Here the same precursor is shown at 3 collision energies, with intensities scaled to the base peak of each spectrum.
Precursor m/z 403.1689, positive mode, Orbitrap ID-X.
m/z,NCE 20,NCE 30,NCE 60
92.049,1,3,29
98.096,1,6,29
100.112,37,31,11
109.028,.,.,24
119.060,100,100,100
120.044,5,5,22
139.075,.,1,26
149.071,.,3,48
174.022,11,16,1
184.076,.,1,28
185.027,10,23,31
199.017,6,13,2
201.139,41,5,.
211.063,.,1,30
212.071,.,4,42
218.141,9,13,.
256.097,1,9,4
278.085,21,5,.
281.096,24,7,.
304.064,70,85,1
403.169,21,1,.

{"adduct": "[M+H]+", "fragments": "304.064 C15H14NO4S+, 278.085 C14H16NO3S+, 218.141 C13H18N2O+, 201.139 C13H17N2+, 199.017 C7H7N2O3S+, 185.027 C8H9O3S+, 184.076 C12H10NO+, 174.022 C6H8NO3S+", "formula": "C21H26N2O4S", "smiles": "CCOc1ccc(S(=O)(=O)Nc2ccccc2C(=O)NC2CCCCC2)cc1", "name": "N-cyclohexyl-2-{[(4-ethoxyphenyl)sulfonyl]amino}benzamide"}
